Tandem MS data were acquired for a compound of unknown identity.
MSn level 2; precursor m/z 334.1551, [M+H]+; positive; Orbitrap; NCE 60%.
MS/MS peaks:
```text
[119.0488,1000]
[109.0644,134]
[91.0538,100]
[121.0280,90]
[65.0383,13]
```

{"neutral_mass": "333.1477", "precursor_ion": "C20H20N3O2+", "fragments": "119.0488 C8H7O+, 91.0538 C7H7+", "formula": "C20H19N3O2", "rdbe": "13", "groups": "amide; benzene ring; pyrazole", "smiles": "Cc1cccc(C(=O)Nc2ccc(C(=O)n3nc(C)cc3C)cc2)c1"}
